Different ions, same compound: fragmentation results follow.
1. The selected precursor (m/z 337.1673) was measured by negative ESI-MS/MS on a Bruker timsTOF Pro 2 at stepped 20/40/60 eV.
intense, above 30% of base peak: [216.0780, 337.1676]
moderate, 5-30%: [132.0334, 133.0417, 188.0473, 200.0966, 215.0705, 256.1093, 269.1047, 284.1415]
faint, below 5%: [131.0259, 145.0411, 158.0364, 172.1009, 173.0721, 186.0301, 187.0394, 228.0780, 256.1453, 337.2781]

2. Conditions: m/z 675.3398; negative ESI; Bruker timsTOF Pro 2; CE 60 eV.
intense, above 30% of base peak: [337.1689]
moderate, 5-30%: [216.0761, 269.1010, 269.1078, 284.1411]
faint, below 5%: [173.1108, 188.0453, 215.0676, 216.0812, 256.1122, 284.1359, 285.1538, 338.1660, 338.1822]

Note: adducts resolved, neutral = 338.1746 from 337.1673 as [M-H]-; 338.1735 from 675.3398 as [2M-H]-.
Formula	C19H22N4O2
Fragments	from the [2M-H]- precursor, 337.1689 C19H21N4O2-, 284.1411 C16H18N3O2-, 216.0761 C11H10N3O2-
Smiles	N#CCCN(C(=O)c1ccc2c(c1)[nH]c(=O)n2C1CCCC1)C1CC1
